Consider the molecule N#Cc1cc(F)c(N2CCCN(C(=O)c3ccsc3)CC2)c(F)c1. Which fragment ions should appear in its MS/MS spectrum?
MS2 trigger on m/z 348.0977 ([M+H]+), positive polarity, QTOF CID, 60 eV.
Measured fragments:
large (>30%): m/z 110.990 [C5H3OS+]
medium (5-30%): m/z 82.995 [C4H3S+]	112.987
CCS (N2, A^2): 179.0
